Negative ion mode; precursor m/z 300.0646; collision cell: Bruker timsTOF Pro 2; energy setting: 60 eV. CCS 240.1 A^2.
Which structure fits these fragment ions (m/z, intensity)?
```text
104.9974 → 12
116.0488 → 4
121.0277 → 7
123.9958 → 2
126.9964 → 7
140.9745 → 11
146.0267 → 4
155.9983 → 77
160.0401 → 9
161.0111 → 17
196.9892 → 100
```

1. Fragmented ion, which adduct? [M-H]-
2. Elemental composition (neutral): C13H16ClNO5
3. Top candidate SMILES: COc1cc(C(=O)NCCCC(=O)O)cc(Cl)c1OC
